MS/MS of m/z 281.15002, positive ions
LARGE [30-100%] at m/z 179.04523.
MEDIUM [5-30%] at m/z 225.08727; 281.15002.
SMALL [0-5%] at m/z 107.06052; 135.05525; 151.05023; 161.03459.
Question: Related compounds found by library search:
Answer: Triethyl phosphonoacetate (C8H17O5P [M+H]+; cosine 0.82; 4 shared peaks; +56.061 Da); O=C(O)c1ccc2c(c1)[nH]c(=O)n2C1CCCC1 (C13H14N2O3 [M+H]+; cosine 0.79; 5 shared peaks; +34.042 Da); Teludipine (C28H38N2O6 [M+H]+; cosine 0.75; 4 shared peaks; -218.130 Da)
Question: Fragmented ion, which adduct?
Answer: [M+H]+
Question: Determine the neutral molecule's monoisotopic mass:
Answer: 280.1423
Question: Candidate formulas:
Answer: C14H20N2O4 (+1.6 ppm), C7H17F5N6 (-2.6 ppm), C17H19F3 (-4.1 ppm), C9H21ClN6O2 (+4.6 ppm); 10 CHNOPSFCl formulas within 5 ppm
Question: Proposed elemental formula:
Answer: C14H20N2O4
Question: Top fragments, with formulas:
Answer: 225.08727 C10H13N2O4+; 179.04523 C8H7N2O3+; 161.03459 C8H5N2O2+; 135.05525 C7H7N2O+
Question: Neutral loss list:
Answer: C4H8 (butene) to 225.08727
Question: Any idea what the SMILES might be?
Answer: CCOC(=O)C(NC(=O)OC(C)(C)C)c1ccncc1
Question: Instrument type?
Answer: Orbitrap ID-X
Question: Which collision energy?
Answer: NCE 15
